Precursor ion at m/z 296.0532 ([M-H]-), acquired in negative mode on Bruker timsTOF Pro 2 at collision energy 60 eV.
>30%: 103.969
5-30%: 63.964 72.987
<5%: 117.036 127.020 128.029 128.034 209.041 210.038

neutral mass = 297.0606
fragments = 63.964 O2S-
formula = C12H15N3O2S2
rdbe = 7
groups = sulfonamide; benzene ring
smiles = CCc1nnc(NS(=O)(=O)CCc2ccccc2)s1
